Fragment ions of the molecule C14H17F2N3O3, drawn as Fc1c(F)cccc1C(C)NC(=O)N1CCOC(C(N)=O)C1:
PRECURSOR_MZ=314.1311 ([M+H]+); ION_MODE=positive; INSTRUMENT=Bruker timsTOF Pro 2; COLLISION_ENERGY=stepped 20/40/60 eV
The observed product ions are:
86.061 (999, C4H8NO+), 101.039 (173, C8H5+), 129.066 (578, C5H9N2O2+), 131.082 (264, C5H11N2O2+), 141.052 (505, C8H7F2+), 157.061 (429, C6H9N2O3+), 174.088 (735, C6H12N3O3+), 314.132 (104, C14H18F2N3O3+)
